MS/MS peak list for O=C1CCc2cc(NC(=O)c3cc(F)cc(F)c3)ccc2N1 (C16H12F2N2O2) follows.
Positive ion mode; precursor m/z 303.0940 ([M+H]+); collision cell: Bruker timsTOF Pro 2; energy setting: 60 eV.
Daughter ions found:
> 30 %: 113.0201 [C6H3F2+]	141.0153 [C7H3F2O+]
5–30 %: 117.0574 [C8H7N+]	133.0767	162.0793 [C9H10N2O+]
≤ 5 %: 77.0383 [C6H5+]	91.0544 [C7H7+]	93.0571 [C6H7N+]	94.0657	107.0733 [C7H9N+]	116.0501	118.0643 [C8H8N+]	122.0600	128.0495 [C9H6N+]	134.0602 [C8H8NO+]	143.0609 [C9H7N2+]	146.0602 [C9H8NO+]	161.0710 [C9H9N2O+]
